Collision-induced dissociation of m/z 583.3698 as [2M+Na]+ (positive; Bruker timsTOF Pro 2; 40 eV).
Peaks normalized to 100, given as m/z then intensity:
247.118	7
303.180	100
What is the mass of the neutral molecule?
280.1899
Formula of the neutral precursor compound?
C14H24N4O2
Precursor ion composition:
C28H48N8NaO4+
Functional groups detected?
amide; morpholine
What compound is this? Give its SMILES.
CC1COC(C)(C)CN1C(=O)c1ncn(C(C)(C)C)n1
